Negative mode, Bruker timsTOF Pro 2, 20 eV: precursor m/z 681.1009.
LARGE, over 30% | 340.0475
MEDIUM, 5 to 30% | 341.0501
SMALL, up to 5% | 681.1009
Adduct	[2M-H]-
Neutral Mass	341.0533
Formula	C15H13F2NO4S
